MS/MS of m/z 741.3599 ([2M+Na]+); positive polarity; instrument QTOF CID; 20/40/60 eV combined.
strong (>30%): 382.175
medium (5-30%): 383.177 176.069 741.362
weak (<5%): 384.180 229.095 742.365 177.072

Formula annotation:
C19H25N3O4
Moieties:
lactam, methoxy, benzene ring
Please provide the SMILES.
COc1cc(-c2noc(CC3CCCCNC3=O)n2)ccc1OC(C)C
Name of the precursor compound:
3-({3-[3-methoxy-4-(propan-2-yloxy)phenyl]-1,2,4-oxadiazol-5-yl}methyl)azepan-2-one
